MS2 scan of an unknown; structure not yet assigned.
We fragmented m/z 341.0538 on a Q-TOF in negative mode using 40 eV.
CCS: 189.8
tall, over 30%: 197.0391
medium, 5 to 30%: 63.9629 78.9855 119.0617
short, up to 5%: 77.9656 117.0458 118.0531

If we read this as [M-H]-, the neutral should be 341.0538 + 1.0073 = 342.0611 Da.
Q: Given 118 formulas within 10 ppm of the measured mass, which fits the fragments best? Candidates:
C10H13F3N4O4S +0.3 ppm, 100%
C11H17F2N2O4PS -1.2 ppm, 100%
C15H16ClFN2O2S +1.7 ppm, 100%
C13H15FN4O2S2 -2.8 ppm, 100%
In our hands C15H16ClFN2O2S and C10H13F3N4O4S covered the product ions equally; we went with C15H16ClFN2O2S (+1.7 ppm, RDBE 8).
Consistent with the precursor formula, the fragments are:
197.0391 C8H9N2O2S-, loss of C7H6ClF
119.0617 C7H7N2-, loss of C8H8ClFO2S
118.0531 C7H6N2-, loss of C8H9ClFO2S
117.0458 C7H5N2-, loss of C8H10ClFO2S
78.9855 CH3O2S-, loss of C14H12ClFN2
77.9656 NO2S-, loss of C15H15ClFN
63.9629 O2S-, loss of C15H15ClFN2
Likely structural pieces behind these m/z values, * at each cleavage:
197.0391 *Nc1ccc(CNS(C)(=O)=O)cc1
119.0617 *NCc1ccc(N*)cc1
118.0531 *NCc1ccc(N*)cc1
117.0458 *NCc1ccc(N*)cc1
The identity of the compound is c1cc(NCc2ccc(Cl)c(F)c2)ccc1CNS(C)(=O)=O, formula C15H16ClFN2O2S.
